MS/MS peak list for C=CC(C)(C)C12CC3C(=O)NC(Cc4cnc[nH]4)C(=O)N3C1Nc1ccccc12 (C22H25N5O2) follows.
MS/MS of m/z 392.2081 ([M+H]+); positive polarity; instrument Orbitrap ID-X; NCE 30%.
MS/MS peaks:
# abundant
195.0879 [C8H11N4O2+] / 198.1280 [C14H16N+] / 324.1459 [C17H18N5O2+]
# less abundant
110.0713 [C5H8N3+] / 130.0653 [C9H8N+] / 159.0918 [C10H11N2+] / 167.0930 [C7H11N4O+] / 224.1187 [C14H14N3+] / 336.1460 / 392.2086 [C22H26N5O2+]
# low abundance
69.0698 [C5H9+] / 166.0614 [C7H8N3O2+] / 170.0603 [C11H8NO+] / 296.1512 [C16H18N5O+] / 307.1196 [C17H15N4O2+]
